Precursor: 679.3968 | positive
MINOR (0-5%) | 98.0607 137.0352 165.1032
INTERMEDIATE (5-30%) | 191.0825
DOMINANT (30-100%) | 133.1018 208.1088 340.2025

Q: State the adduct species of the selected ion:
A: [2M+H]+
Q: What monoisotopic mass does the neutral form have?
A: 339.1947
Q: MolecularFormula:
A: C20H25N3O2
Q: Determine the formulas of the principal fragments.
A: 340.2025 C20H26N3O2+; 208.1088 C10H14N3O2+; 133.1018 C10H13+
Q: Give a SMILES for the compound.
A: Cc1cccc(C(C)NC(=O)c2c[nH]c(C(=O)N3CCCC3)c2)c1C
Q: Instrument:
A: Bruker timsTOF Pro 2
Q: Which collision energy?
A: stepped 20/40/60 eV
Q: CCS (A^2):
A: 262.5
